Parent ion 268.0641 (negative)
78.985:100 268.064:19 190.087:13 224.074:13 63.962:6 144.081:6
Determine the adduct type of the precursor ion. [M-H]-. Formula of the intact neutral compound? C12H15NO4S. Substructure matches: carboxylic acid; sulfonamide; benzene ring. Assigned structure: CS(=O)(=O)N1CCc2ccccc2C1CC(=O)O. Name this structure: 2-(2-methanesulfonyl-1,2,3,4-tetrahydroisoquinolin-1-yl)acetic acid. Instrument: Orbitrap ID-X. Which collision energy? NCE 15%.
